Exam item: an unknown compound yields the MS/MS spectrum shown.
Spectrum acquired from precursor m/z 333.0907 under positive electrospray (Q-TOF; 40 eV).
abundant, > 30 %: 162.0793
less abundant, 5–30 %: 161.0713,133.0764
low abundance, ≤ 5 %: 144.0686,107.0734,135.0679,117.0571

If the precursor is [M+H]+, then M = 333.0907 - 1.0073 = 332.0834 Da.
Of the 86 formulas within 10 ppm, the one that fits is C16H16N2O4S (+1.0 ppm, RDBE 10).
Main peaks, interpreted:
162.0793 C9H10N2O+, loss of C7H7O3S
161.0713 C9H9N2O+, loss of C7H8O3S
144.0686 C9H8N2+, loss of C7H9O4S
133.0764 C8H9N2+, loss of C8H8O4S
107.0734 C7H9N+, loss of C9H8NO4S
Fragmentation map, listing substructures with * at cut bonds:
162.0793 *Nc1ccc2c(c1)CCC(=O)N2
161.0713 *Nc1ccc2c(c1)CCC(=O)N2
Annotation: COc1ccccc1S(=O)(=O)Nc1ccc2c(c1)CCC(=O)N2, C16H16N2O4S
Isomers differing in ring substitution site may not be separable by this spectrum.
